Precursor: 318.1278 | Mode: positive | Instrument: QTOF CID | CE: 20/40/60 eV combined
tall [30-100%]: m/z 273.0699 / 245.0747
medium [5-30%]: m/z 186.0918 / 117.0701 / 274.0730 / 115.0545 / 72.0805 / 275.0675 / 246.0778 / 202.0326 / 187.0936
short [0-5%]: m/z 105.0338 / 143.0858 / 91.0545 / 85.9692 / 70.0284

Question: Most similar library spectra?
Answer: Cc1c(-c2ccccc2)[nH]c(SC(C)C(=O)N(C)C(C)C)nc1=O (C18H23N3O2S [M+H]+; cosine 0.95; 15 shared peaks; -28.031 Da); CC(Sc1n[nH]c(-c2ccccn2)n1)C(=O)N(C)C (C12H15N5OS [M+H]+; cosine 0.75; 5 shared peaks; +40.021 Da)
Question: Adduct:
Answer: [M+H]+
Question: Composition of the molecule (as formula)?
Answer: C16H19N3O2S
Question: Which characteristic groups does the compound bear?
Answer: amide; thioether; benzene ring; pyrimidine
Question: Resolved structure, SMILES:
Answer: c1cccc(-c2[nH]c(SC(C)C(=O)N(C)C)nc(=O)c2C)c1
